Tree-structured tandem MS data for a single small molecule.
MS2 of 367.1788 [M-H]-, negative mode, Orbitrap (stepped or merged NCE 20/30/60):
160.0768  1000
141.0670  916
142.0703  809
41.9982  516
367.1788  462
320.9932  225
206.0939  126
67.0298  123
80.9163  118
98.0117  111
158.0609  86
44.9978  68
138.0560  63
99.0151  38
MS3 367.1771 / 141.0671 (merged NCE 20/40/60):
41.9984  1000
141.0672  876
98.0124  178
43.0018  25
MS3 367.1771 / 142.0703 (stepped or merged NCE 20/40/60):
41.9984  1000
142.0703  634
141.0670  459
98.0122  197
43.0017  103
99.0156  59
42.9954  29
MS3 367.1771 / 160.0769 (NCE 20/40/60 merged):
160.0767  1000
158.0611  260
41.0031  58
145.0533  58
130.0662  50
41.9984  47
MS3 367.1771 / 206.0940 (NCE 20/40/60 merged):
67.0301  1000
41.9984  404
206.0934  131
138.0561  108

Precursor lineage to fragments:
C20H23N4O3-, minus C10H13N3O2 gives C10H10NO-
C20H23N4O3-, minus C10H11NO gives C10H12N3O2-
Formula: C20H24N4O3
Smiles: C1CC(=O)Nc2ccc(CC(=O)NC3CC(Cn4cccn4)CC3O)cc21
